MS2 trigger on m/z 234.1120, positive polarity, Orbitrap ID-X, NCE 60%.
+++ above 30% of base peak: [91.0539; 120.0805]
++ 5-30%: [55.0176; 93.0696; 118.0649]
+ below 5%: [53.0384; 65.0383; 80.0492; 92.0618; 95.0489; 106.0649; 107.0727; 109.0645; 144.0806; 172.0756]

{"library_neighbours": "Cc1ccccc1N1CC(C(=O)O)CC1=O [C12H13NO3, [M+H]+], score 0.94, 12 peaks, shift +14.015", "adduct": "[M+H]+", "candidate_formulas": "C11H17F2NS (-1.1 ppm), C8H16ClN5O (+1.7 ppm), C13H15NO3 (-2.0 ppm); 7 CHNOPSFCl formulas within 5 ppm", "formula": "C13H15NO3", "fragments": "120.0805 C8H10N+; 118.0649 C8H8N+; 93.0696 C7H9+; 91.0539 C7H7+; 55.0176 C3H3O+", "groups": "carboxylic acid; lactam; benzene ring", "smiles": "Cc1ccccc1N1CC(C(=O)O)CCC1=O"}
